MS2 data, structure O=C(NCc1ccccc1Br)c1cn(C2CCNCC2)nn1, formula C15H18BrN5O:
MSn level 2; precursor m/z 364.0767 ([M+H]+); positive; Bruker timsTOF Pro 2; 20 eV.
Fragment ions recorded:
#ProductMz	Abundance %
82.066	6
84.082	100
151.087	14
168.966	5
185.992	6
252.997	8
281.003	5
364.078	41
